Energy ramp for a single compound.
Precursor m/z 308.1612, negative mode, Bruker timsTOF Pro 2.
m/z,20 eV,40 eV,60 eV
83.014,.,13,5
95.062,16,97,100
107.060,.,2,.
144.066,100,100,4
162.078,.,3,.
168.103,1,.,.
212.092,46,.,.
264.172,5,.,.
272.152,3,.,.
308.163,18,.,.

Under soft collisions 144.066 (C6H10NO3-) leads; under hard collisions 95.062 (C5H7N2-) leads.
- Ion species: [M-H]-
- What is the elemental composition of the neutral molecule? C15H23N3O4
- Structure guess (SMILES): Cc1cc(C)n(C(C)CC(=O)N2CCOCC2CC(=O)O)n1
- What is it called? 2-{4-[3-(3,5-dimethyl-1H-pyrazol-1-yl)butanoyl]morpholin-3-yl}acetic acid
